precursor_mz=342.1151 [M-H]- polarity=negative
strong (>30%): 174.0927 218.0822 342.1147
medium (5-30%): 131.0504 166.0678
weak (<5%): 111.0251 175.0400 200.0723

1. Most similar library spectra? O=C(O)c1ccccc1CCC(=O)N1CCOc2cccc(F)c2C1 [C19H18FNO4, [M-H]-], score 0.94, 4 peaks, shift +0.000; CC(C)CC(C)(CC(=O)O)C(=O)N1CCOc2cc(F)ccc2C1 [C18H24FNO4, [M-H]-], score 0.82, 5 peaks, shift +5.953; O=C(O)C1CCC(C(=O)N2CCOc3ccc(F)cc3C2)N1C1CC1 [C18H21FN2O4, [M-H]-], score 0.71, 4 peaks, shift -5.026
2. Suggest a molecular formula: C19H18FNO4
3. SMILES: O=C(O)c1ccccc1CCC(=O)N1CCOc2ccc(F)cc2C1
4. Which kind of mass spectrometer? Bruker timsTOF Pro 2
5. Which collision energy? 20 eV
6. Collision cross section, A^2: 179.2
